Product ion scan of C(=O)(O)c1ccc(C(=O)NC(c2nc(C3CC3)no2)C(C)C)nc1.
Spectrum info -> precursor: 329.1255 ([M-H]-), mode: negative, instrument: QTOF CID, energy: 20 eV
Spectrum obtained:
1) 121.0409 = 3 C6H5N2O-
2) 175.0882 = 18 C10H11N2O-
3) 244.0970 = 10
4) 257.1412 = 2 C14H17N4O-
5) 285.1361 = 100 C15H17N4O2-
6) 329.1255 = 20 C16H17N4O4-
Ion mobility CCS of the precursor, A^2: 203.9
